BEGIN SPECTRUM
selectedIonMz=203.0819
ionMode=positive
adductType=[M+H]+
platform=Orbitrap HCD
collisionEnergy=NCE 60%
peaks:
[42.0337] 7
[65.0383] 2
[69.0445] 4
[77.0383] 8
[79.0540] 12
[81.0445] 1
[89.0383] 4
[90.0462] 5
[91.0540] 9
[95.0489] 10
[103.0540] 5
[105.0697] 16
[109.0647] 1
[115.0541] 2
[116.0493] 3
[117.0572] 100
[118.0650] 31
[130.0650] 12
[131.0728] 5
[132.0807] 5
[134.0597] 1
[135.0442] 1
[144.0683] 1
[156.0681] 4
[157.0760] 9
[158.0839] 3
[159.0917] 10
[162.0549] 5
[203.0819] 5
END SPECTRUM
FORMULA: C11H10N2O2
DIAGNOSTIC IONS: 77.0383 = phenyl
SMILES: Cc1cc(-n2ccnc2)ccc1C(=O)O
NAME: 4-(1H-imidazol-1-yl)-2-methylbenzoic acid
